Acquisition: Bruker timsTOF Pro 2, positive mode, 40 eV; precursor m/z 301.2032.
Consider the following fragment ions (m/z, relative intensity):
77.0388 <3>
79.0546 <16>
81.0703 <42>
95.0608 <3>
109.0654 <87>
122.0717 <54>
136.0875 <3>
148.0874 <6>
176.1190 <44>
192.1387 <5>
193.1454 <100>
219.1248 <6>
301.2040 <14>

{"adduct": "[M+H]+", "precursor_ion": "C17H25N4O+", "formula": "C17H24N4O", "smiles": "Cc1cc(N2CCC(NC(=O)C3C4CCCC43)CC2)ncn1"}
